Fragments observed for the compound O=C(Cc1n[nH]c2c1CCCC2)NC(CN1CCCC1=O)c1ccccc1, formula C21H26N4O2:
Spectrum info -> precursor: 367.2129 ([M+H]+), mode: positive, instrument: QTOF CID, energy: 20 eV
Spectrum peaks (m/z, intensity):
367.2139 | 1.00 [C21H27N4O2+]
349.2033 | 0.04 [C21H25N4O+]
205.1340 | 0.30 [C12H17N2O+]
188.1074 | 0.82 [C12H14NO+]
187.1235 | 0.05 [C12H15N2+]
180.1137 | 0.03 [C9H14N3O+]
163.0872 | 0.07 [C9H11N2O+]
CCS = 193.6
